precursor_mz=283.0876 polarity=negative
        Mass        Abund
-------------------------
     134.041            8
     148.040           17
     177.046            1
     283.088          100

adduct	[M-H]-
candidate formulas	C11H16N4O3S (+2.0 ppm), C9H18F2N4S2 (+2.8 ppm), C10H18ClFN2O4 (+3.4 ppm), C16H13FN2O2 (-4.3 ppm); 17 CHNOPSFCl formulas within 5 ppm
formula	C16H13FN2O2
fragments	148.040 C8H6NO2-, 134.041 C8H5FN-
smiles	O=C(NCc1cccc(O)c1)c1cc2cc(F)ccc2[nH]1
instrument	Orbitrap ID-X
collision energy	NCE 20%
